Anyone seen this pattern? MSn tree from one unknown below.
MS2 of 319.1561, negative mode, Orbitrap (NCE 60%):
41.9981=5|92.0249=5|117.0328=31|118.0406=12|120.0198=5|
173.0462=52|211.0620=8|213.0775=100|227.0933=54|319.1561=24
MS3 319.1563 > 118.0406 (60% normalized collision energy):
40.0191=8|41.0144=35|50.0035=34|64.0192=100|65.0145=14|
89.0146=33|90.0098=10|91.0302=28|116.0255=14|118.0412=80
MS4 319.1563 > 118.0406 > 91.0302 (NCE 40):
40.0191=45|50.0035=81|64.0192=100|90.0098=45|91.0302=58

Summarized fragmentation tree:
C19H19N4O- -(C13H15NO)-> C6H4N3- -(CHN)-> C5H3N2-
ADDUCT: [M-H]-
FORMULA: C19H20N4O
SMILES: CC1CN(C(=O)c2cnc3nc[nH]c3c2)CCC1c1ccccc1
